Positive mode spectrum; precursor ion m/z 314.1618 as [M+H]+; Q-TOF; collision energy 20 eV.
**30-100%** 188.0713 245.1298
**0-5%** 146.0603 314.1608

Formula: C16H19N5O2
Smiles: CC(=O)N1CCc2cc(C(=O)NCCCn3cncn3)ccc21
Name: 1-acetyl-N-[3-(1H-1,2,4-triazol-1-yl)propyl]-2,3-dihydro-1H-indole-5-carboxamide
